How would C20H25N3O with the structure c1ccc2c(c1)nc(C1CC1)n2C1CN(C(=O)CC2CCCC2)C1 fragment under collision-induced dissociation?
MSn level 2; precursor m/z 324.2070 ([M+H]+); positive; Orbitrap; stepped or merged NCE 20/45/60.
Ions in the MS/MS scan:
324.2069: 100 = C20H26N3O+, 56.0492: 47 = C3H6N+, 83.0851: 19 = C6H11+, 159.0914: 10 = C10H11N2+, 55.0540: 9 = C4H7+, 185.1071: 5 = C12H13N2+, 111.0801: 4 = C7H11O+, 131.0600: 3 = C8H7N2+, 228.1495: 3 = C14H18N3+
